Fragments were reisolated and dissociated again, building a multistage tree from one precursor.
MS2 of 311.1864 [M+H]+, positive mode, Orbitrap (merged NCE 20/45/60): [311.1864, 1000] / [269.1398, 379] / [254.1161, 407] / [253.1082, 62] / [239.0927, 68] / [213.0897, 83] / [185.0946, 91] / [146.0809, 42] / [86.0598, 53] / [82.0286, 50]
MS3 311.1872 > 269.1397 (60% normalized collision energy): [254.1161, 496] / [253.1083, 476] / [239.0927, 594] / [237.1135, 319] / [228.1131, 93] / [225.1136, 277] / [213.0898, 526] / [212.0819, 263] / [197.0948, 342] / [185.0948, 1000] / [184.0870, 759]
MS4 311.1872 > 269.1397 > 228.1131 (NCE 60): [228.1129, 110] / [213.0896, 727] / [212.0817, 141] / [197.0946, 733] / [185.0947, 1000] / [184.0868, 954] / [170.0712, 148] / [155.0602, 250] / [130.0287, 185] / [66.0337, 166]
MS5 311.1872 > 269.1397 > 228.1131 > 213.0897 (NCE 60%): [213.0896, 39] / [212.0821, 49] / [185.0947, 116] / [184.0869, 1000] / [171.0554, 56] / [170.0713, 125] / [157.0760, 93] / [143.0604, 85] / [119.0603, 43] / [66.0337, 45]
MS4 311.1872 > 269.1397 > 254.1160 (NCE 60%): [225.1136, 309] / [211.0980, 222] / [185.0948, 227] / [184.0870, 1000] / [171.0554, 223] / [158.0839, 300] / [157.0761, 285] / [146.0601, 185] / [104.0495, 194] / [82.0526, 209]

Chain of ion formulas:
C18H23N4O+ -(C3H6)-> C15H17N4O+ -(C2H3N)-> C13H14N3O+ -(CH3)-> C12H11N3O+
C18H23N4O+ -(C3H6)-> C15H17N4O+ -(CH3)-> C14H14N4O+
Formula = C18H22N4O
Smiles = COc1ccccc1-c1c(C)nn2c(NC(C)C)cc(C)nc12
